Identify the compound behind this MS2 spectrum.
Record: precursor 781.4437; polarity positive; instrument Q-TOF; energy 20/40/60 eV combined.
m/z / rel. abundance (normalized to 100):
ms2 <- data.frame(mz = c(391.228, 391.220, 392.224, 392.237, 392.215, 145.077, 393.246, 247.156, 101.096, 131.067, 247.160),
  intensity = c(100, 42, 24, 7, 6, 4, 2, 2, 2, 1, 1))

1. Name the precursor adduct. [2M+H]+
2. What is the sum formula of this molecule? C22H26N6O
3. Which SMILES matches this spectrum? c1cccc2c(NC3CCN(c4nc(C(=O)N(C)C)nc(C)c4C)C3)ccnc12
4. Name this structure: N,N,4,5-tetramethyl-6-[(3R)-3-[(quinolin-4-yl)amino]pyrrolidin-1-yl]pyrimidine-2-carboxamide
